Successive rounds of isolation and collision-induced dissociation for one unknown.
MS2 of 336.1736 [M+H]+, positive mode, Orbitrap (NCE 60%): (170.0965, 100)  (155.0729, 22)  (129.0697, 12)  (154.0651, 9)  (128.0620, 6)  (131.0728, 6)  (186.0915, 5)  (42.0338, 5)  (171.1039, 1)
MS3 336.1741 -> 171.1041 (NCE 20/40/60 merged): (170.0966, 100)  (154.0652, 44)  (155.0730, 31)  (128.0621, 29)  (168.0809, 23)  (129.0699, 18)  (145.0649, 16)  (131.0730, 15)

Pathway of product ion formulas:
C17H26N3O2S+ -(C5H13N2O2S)-> C12H13N+
1. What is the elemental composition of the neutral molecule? C17H25N3O2S
2. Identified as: Dansylcadaverine
3. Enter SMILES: CN(C)c1cccc2c(S(=O)(=O)NCCCCCN)cccc12
